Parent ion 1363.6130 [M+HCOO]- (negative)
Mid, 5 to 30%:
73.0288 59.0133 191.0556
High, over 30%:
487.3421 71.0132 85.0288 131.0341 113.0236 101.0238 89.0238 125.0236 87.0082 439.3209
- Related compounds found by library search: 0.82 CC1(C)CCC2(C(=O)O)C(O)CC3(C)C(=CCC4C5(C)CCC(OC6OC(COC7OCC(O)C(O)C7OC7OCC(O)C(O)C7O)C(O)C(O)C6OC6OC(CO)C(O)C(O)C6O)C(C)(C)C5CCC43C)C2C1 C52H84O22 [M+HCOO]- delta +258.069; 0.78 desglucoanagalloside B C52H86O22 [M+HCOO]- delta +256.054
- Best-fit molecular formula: C63H98O29
- Formula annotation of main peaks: 131.0341 C5H7O4-, 113.0236 C5H5O3-, 101.0238 C4H5O3-, 85.0288 C4H5O2-, 71.0132 C3H3O2-
- What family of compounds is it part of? Lipids and lipid-like molecules / Prenol lipids
- Pathway/superclass/class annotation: Terpenoids > Triterpenoids > Oleanane triterpenoids
- Identify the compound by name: Tubeimoside 1
- Structure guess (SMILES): CC1OC(OC2C(OC(=O)C34C=CC5(C)C(=CCC6C7(C)CC(O)C(OC8OC(CO)C(O)C(O)C8OC8OCC(OC(=O)CC(C)(O)CC(=O)O)C(O)C8O)C(C)(C)C7CCC65C)C3CC(C)(C)CC4)OCC(O)C2OC2OCC(O)C(O)C2O)C(O)C(O)C1O
- In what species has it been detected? Bolbostemma paniculatum
- Instrument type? Orbitrap ID-X
- Which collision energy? 60% (normalized)
